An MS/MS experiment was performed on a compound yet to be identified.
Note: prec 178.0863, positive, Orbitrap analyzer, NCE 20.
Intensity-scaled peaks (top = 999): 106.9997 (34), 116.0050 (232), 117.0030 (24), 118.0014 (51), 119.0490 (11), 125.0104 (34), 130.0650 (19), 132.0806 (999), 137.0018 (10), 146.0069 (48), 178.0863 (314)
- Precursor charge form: [M+H]+
- Which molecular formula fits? C10H11NO2
- Give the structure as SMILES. O=C(O)C1Cc2ccccc2CN1
